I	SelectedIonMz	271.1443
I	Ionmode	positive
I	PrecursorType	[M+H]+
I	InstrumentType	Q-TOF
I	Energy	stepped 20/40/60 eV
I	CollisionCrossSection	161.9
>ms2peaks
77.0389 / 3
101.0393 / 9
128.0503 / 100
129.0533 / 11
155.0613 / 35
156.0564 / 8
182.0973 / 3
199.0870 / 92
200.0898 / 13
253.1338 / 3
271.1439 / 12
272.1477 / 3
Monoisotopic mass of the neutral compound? 270.1368
Determine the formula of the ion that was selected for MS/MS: C16H19N2O2+
MS2 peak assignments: 199.0870 C12H11N2O+, 155.0613 C10H7N2+, 128.0503 C9H6N+
Any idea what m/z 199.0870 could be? C12H11N2O+
Which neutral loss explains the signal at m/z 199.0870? C4H8O
Diagnostic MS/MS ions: 77.0389 = phenyl
What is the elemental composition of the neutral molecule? C16H18N2O2
RDB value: 9
Structural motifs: amide, benzene ring, pyridine, morpholine
Structure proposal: CC1(C)COCCN1C(=O)c1nccc2ccccc12
